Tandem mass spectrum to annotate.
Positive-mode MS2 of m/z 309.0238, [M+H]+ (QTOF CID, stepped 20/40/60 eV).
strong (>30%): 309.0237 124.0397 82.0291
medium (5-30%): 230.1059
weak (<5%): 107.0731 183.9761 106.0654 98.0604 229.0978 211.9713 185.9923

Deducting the [M+H]+ adduct from the precursor gives 309.0238 - 1.0073 = 308.0165 Da.
Elemental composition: C13H13BrN2O2, +1.6 ppm, RDBE 8.
Subformula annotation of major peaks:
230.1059 C13H14N2O2+, loss of a bromine radical (Br)
183.9761 C7H7BrN+, loss of C6H7NO2
124.0397 C6H6NO2+, loss of C7H8BrN
107.0731 C7H9N+, loss of C6H5BrNO2
106.0654 C7H8N+, loss of C6H6BrNO2
82.0291 C4H4NO+, loss of C9H10BrNO
Candidate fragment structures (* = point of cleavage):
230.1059 *c1cc(C)ccc1NC(=O)c1c(C)noc1C
183.9761 *Nc1ccc(C)cc1Br
124.0397 *C(=O)c1c(C)noc1C
107.0731 *Nc1ccc(C)cc1*
The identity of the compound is Cc1ccc(NC(=O)c2c(C)noc2C)c(Br)c1, formula C13H13BrN2O2.
